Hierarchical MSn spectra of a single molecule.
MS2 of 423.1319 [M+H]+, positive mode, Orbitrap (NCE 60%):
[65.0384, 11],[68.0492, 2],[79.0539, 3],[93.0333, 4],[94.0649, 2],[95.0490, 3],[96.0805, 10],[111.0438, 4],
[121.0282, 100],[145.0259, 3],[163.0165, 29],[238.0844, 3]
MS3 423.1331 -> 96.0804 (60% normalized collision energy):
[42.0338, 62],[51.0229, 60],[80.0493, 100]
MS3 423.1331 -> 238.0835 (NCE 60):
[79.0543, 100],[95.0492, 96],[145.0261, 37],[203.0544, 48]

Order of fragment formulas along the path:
C21H19F4N2O3+ -(C15H9F4NO3)-> C6H10N+
C21H19F4N2O3+ -(C8H8FNO3)-> C13H11F3N+
{"formula": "C21H18F4N2O3", "smiles": "O=C1NCC2(CCN(C(=O)C(F)(F)c3cc(F)cc(F)c3)CC2)Oc2ccccc21"}
